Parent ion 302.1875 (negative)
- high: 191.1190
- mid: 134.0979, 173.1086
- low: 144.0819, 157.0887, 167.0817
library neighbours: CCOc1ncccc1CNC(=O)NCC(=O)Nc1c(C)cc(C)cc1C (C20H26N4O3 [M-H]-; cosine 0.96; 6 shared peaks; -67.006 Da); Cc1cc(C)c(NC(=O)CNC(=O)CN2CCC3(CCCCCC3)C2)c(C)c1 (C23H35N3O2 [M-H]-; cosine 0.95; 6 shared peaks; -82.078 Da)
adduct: [M-H]-
neutral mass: 303.1947
formula: C17H25N3O2
fragments: 191.1190 C11H15N2O-; 173.1086 C11H13N2-; 157.0887 C11H11N-; 144.0819 C10H10N-; 134.0979 C9H12N-
smiles: Cc1cc(C)c(NC(=O)CNC(=O)NC2CCCC2)c(C)c1
instrument: Bruker timsTOF Pro 2
collision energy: 20/40/60 eV combined
ccs: 179.1
